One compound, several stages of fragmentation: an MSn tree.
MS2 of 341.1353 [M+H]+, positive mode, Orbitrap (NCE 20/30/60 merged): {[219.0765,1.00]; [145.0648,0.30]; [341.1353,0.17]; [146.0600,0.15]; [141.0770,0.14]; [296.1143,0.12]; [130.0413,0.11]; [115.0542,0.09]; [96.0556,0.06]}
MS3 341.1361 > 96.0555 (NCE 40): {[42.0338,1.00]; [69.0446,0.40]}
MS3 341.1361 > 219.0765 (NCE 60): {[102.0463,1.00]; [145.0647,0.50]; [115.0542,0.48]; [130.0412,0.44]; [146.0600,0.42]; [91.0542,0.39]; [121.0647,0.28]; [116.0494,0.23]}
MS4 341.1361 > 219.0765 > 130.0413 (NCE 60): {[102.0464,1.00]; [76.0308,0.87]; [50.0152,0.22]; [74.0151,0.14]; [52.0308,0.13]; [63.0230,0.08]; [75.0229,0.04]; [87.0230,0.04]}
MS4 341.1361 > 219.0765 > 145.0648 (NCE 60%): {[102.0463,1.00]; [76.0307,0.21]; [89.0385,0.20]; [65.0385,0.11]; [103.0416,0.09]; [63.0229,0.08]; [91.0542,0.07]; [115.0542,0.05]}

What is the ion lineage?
C16H17N6O3+ -(C12H11N3O3)-> C4H6N3+
1. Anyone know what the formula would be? C16H16N6O3
2. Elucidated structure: c1(OC)cccc(-c2cc(C(=O)Nc3cnn(CC(N)=O)c3)[nH]n2)c1
